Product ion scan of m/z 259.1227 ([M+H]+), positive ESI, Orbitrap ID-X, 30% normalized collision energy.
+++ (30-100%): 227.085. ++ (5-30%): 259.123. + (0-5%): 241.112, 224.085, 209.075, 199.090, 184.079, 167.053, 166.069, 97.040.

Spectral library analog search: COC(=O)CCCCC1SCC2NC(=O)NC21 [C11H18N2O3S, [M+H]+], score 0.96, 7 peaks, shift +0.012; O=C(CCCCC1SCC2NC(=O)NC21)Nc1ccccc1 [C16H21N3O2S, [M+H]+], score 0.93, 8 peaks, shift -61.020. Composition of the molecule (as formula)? C10H18N4O2S. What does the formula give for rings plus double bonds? 4. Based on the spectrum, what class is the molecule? Organoheterocyclic compounds / Biotin and derivatives. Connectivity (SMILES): NNC(=O)CCCCC1SCC2NC(=O)NC21.
